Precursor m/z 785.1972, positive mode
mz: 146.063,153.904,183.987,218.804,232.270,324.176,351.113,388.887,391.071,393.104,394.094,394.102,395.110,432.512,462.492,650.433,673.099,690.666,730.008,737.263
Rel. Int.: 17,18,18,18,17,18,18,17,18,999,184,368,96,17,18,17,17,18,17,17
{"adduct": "[2M+H]+", "formula": "C20H16N4O3S", "groups": "carboxylic acid; thioether; benzene ring; pyrimidine", "smiles": "CC(SCC(=O)O)c1nc2ccccc2c2nc(=O)c(-c3ccccc3)nn12", "name": "2-[(1-{2-oxo-3-phenyl-2H-[1,2,4]triazino[2,3-c]quinazolin-6-yl}ethyl)sulfanyl]acetic acid", "instrument": "Bruker timsTOF Pro 2", "collision_energy": "20 eV", "ccs": "248.8"}
